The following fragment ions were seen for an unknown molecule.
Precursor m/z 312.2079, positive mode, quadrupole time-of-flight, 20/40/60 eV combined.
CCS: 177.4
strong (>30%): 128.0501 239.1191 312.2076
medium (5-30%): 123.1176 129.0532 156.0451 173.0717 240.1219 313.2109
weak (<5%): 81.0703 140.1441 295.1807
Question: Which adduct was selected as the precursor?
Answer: [M+H]+
Question: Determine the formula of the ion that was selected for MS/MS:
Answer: C19H26N3O+
Question: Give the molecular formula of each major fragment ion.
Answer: 239.1191 C15H15N2O+, 173.0717 C10H9N2O+, 156.0451 C10H6NO+, 128.0501 C9H6N+, 123.1176 C9H15+
Question: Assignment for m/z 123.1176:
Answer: C9H15+
Question: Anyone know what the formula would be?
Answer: C19H25N3O
Question: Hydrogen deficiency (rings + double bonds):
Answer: 9
Question: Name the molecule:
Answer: N-(2,2,6,6-tetramethylpiperidin-4-yl)isoquinoline-1-carboxamide
Question: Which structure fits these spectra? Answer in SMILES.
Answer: C1(C)(C)CC(NC(=O)c2nccc3ccccc23)CC(C)(C)N1
